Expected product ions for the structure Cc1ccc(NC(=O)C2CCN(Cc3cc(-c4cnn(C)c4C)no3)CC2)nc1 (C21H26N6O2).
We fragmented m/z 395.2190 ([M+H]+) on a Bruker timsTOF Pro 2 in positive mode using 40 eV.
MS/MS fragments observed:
ABUNDANT, >30%	259.1554 [C14H19N4O+] 232.1446 [C13H18N3O+] 201.1028 [C12H13N2O+] 148.0871 [C8H10N3+] 124.0762 [C7H10NO+] 121.0764 [C7H9N2+] 96.0810 [C6H10N+]
LESS ABUNDANT, 5-30%	287.1521 [C15H19N4O2+] 230.1282 [C13H16N3O+] 214.1339 [C13H16N3+] 189.1018 [C11H13N2O+] 176.0826 [C9H10N3O+] 173.1075 [C11H13N2+] 112.0757 [C6H10NO+] 109.0760 [C6H9N2+] 94.0651 [C6H8N+]
Ion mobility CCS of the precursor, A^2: 200.2
